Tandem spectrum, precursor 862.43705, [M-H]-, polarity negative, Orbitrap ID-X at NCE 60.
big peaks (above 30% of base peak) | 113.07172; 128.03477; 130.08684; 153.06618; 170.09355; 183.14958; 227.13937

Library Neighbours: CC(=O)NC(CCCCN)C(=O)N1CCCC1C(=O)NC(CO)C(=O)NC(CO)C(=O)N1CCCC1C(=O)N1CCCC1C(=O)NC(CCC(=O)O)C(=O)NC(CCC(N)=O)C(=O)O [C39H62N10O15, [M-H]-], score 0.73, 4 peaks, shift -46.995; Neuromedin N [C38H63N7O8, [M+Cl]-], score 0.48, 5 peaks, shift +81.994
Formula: C44H61N7O11
Fragments: 227.13937 C11H19N2O3-, 183.14958 C10H19N2O-, 130.08684 C6H12NO2-
Class: Carboxylic acids and derivatives / Amino acids, peptides, and analogues
Smiles: CCC(C)C(NC(=O)C1CCCN1C(=O)C(CCC(=O)O)NC(=O)C(NC(=O)C(Cc1ccccc1)NC(=O)C1CCCN1C(=O)C(N)Cc1ccc(O)cc1)C(C)C)C(=O)O
Name: H-Tyr-Pro-Phe-Val-Glu-Pro-Ile-OH
